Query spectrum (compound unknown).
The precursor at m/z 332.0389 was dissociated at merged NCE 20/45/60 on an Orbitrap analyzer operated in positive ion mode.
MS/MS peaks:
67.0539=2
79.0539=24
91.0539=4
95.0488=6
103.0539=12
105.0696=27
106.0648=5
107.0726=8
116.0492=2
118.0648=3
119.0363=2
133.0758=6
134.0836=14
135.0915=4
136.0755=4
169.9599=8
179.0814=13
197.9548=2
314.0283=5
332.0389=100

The [M+H]+ assignment implies a neutral mass of 332.0389 - 1.0073 = 331.0316 Da.
Elemental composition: C15H14BrN3O, -1.2 ppm, RDBE 10.
Sub-formulas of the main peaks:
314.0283 C15H13BrN3+, loss of water (H2O)
169.9599 C6H5BrN+, loss of C9H10N2O
134.0836 C8H10N2+, loss of C7H5BrNO
133.0758 C8H9N2+, loss of C7H6BrNO
79.0539 C6H7+, loss of C9H8BrN3O
Rough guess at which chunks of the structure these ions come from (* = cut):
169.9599 *Nc1ccccc1Br
134.0836 *c1cc2c(nn1)CCCC2
133.0758 *c1cc2c(nn1)CCCC2
79.0539 *c1ccccc1*
Assigned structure O=C(Nc1ccccc1Br)c1cc2c(nn1)CCCC2; molecular formula C15H14BrN3O.
